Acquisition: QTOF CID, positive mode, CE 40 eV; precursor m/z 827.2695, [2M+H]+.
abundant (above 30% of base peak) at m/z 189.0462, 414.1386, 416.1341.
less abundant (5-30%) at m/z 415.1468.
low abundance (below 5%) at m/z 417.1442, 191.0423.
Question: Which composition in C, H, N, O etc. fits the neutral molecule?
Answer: C22H21ClFN3O2
Question: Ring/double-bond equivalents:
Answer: 13
